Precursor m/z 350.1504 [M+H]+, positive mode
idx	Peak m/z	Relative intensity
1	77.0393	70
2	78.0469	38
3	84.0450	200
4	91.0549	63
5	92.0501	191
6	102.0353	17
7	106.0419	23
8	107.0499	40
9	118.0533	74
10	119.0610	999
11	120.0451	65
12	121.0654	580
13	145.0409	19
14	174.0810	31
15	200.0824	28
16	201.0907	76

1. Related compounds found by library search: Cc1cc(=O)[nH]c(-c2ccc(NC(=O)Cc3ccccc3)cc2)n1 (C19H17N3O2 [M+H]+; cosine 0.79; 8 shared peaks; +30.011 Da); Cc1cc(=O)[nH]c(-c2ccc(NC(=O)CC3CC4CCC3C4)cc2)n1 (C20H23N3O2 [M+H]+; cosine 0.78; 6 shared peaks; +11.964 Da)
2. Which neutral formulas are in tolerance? C12H21ClFN7O2 (+0.6 ppm), C20H19N3O3 (+1.4 ppm), C11H26Cl2FN5O2 (-4.7 ppm); 64 CHNOPSFCl formulas within 10 ppm
3. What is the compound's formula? C20H19N3O3
4. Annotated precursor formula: C20H20N3O3+
5. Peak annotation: 121.0654 C8H9O+; 120.0451 C7H6NO+; 92.0501 C6H6N+; 91.0549 C7H7+; 77.0393 C6H5+
6. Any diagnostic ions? 121.0654 = methoxybenzyl; 107.0499 = hydroxybenzyl; 91.0549 = benzyl/tropylium; 77.0393 = phenyl
7. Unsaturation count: 13
8. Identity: 2-(4-methoxyphenyl)-N-[4-(4-methyl-6-oxo-1,6-dihydropyrimidin-2-yl)phenyl]acetamide
9. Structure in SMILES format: COc1ccc(CC(=O)Nc2ccc(-c3nc(C)cc(=O)[nH]3)cc2)cc1
10. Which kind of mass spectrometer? Bruker timsTOF Pro 2
11. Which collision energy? 60 eV
12. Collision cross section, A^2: 195.4
